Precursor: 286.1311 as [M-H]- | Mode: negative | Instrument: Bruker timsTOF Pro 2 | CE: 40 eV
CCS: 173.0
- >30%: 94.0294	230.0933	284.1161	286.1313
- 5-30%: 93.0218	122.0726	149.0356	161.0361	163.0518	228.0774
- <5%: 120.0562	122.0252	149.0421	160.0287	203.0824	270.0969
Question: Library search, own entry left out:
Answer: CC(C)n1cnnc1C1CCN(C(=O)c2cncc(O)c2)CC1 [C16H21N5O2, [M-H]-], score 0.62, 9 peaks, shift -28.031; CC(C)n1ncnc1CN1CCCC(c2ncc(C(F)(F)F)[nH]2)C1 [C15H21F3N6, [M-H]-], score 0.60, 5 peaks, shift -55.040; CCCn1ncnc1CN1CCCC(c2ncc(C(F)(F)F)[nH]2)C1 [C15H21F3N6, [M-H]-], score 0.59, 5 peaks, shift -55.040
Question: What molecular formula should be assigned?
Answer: C14H17N5O2
Question: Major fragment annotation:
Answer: 163.0518 C8H7N2O2-; 149.0356 C7H5N2O2-; 94.0294 C5H4NO-
Question: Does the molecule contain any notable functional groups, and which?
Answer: amide, pyridine, piperidine
Question: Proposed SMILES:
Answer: Cn1cnnc1C1CCN(C(=O)c2cncc(O)c2)CC1
